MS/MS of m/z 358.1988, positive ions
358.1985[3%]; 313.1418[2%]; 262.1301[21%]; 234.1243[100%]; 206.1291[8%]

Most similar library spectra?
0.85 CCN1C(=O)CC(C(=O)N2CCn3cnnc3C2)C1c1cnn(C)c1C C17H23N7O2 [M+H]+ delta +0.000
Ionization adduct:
[M+H]+
Uncharged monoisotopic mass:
357.1913
What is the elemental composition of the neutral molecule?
C17H23N7O2
Inferred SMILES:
CCN1C(=O)CC(C(=O)N2CCn3ncnc3C2)C1c1cnn(C)c1C
MS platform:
Bruker timsTOF Pro 2
Which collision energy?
20 eV
CCS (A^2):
181.6
